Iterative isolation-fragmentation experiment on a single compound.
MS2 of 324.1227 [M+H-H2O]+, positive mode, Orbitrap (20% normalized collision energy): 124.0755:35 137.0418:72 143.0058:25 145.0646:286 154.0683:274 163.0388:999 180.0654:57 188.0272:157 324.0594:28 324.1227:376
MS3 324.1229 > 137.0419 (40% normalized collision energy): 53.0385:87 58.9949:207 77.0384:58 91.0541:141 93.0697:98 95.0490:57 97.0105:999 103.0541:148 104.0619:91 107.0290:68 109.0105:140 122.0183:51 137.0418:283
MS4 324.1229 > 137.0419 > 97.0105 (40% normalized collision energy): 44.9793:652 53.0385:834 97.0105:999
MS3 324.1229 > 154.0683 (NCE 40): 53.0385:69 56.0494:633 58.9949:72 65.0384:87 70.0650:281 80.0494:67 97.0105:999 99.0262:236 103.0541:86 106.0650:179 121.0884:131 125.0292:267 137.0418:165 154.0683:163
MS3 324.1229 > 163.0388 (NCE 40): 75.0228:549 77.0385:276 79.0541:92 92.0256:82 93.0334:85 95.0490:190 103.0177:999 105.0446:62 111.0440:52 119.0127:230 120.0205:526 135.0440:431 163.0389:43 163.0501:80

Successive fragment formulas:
C19H18NO4+ -(C10H11NO)-> C9H7O3+
Formula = C19H19NO5
Smiles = c1cc(C(=O)NCC2(O)CCOc3ccccc32)ccc1C(=O)OC
